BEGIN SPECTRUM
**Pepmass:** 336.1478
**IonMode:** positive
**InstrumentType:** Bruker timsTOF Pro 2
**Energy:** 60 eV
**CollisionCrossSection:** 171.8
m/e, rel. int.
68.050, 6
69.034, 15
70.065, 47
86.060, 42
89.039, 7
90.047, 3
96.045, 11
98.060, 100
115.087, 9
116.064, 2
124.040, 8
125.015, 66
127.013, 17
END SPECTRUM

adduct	[M+H]+
neutral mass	335.1401
formula	C17H22ClN3O2
diagnostic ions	125.015 = chlorobenzyl; 70.065 = pyrrolinium (proline/pyrrolidine immonium)
rdbe	8
smiles	NC(=O)C1CCN(C(=O)NCC2(c3ccc(Cl)cc3)CCC2)C1
